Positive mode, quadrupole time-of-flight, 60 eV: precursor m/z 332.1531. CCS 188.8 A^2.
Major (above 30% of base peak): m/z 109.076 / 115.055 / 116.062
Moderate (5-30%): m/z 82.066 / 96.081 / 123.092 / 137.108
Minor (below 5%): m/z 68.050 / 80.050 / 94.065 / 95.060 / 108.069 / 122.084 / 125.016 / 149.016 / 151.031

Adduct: [M+H]+
Precursor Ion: C18H23ClN3O+
Diagnostic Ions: 125.016 = chlorobenzyl
Formula: C18H22ClN3O
Rdbe: 9
Name: N-[(1R,2S)-2-(3-chlorophenyl)cyclopropyl]-2-(1-ethyl-3,5-dimethyl-1H-pyrazol-4-yl)acetamide
Smiles: c1(C2CC2NC(=O)Cc2c(C)nn(CC)c2C)cccc(Cl)c1
